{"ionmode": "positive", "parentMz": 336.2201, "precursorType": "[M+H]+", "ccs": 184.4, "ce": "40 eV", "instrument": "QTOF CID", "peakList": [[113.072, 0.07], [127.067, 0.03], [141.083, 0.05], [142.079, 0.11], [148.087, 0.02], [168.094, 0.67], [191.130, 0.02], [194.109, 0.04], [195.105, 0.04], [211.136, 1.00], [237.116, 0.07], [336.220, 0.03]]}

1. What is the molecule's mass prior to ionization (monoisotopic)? 335.2121
2. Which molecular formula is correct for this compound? C17H26FN5O
3. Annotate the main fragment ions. 211.136 C10H16FN4+; 168.094 C8H11FN3+; 142.079 C6H9FN3+
4. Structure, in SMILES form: CCc1ncnc(N2CCN(C(=O)NC3CCCCC3)CC2)c1F
